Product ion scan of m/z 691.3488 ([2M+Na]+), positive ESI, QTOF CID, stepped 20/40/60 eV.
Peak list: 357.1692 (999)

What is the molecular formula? C20H22N4O
Note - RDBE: 12
